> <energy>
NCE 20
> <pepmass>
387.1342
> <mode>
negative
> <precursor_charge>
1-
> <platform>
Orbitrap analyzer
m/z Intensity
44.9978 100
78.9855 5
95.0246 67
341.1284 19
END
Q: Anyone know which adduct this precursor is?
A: [M+HCOO]-
Q: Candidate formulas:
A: C14H22N4O4S (-0.5 ppm), C22H18N2O2 (-2.4 ppm), C16H29Cl2FS (+2.6 ppm), C15H23F4O2P (-3.5 ppm), C16H23ClN2O4 (+4.0 ppm); 32 CHNOPSFCl formulas within 5 ppm
Q: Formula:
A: C14H22N4O4S
Q: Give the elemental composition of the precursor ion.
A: C15H23N4O6S-
Q: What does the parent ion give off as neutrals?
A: CH2O2 (formic acid from the adduct) to 341.1284
Q: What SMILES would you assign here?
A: CN(CC(=O)NC1CCC(Oc2ncccn2)CC1)S(C)(=O)=O
